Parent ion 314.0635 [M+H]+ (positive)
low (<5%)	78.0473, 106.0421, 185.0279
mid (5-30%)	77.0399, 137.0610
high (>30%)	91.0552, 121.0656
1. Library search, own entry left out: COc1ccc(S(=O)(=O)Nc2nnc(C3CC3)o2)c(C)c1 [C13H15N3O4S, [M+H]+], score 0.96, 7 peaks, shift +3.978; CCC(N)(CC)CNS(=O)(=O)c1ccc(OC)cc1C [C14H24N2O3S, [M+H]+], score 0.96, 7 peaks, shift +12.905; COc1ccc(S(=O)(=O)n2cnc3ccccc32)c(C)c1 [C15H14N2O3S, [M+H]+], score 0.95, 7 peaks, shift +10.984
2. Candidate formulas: C11H15Cl2F2N3O (+0.6 ppm), C12H15N3O3S2 (+2.4 ppm), C9H14ClF2N5OS (-4.3 ppm), C15H11F4NS (+4.4 ppm); 63 CHNOPSFCl formulas within 10 ppm
3. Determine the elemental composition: C12H15N3O3S2
4. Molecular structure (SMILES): CCc1nnc(NS(=O)(=O)c2ccc(OC)cc2C)s1
5. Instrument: Bruker timsTOF Pro 2
6. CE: 40 eV
7. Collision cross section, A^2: 169.3
